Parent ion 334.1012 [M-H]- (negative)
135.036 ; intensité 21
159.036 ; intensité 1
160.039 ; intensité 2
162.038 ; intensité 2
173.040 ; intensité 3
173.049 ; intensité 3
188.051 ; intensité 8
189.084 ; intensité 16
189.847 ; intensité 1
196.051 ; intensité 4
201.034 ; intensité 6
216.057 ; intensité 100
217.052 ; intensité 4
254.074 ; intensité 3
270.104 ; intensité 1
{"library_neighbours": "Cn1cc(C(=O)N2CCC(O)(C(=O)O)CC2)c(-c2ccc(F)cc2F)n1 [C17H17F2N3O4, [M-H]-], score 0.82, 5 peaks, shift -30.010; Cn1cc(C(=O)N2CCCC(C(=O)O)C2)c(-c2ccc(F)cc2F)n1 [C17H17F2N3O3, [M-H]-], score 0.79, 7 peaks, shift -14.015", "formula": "C16H15F2N3O3", "groups": "carboxylic acid; amide; benzene ring; pyrrolidine; pyrazole; aryl fluoride", "smiles": "C1CN(C(=O)c2cn(C)nc2-c2ccc(F)cc2F)CC1C(=O)O", "instrument": "Bruker timsTOF Pro 2", "collision_energy": "40 eV", "ccs": "186.4"}
